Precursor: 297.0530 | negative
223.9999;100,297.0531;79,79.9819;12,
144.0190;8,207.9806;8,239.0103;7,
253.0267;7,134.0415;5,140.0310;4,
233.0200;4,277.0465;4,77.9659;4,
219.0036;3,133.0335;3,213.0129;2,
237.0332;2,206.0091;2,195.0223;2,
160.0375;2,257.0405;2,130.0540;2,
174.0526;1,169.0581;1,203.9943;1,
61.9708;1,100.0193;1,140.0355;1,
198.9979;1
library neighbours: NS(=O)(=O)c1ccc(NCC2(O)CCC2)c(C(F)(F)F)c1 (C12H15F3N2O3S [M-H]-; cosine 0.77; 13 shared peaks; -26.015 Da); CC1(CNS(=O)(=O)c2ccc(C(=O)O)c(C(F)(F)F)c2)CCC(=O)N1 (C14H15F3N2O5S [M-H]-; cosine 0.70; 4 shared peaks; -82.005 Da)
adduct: [M-H]-
formula: C10H13F3N2O3S
fragments: 253.0267 C8H8F3N2O2S-, 239.0103 C7H6F3N2O2S-, 223.9999 C7H5F3NO2S-, 144.0190 C7H3F3-, 79.9819 H2NO2S-
smiles: CC(O)CNc1ccc(S(N)(=O)=O)cc1C(F)(F)F
instrument: Bruker timsTOF Pro 2
collision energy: 20/40/60 eV combined
ccs: 158.5
